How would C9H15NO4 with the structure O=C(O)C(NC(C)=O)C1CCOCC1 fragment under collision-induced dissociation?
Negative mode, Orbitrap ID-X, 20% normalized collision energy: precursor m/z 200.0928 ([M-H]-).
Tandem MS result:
m/z 158.0815 | I 100 | assignment C7H12NO3-; m/z 200.0920 | I 74 | assignment C9H14NO4-; m/z 58.0293 | I 18 | assignment C2H4NO-; m/z 156.1022 | I 13 | assignment C8H14NO2-
